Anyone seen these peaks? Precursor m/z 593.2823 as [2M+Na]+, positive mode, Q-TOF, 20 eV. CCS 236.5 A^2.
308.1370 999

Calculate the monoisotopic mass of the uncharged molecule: 285.1477. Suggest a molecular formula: C16H19N3O2. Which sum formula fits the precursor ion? C32H38N6NaO4+.
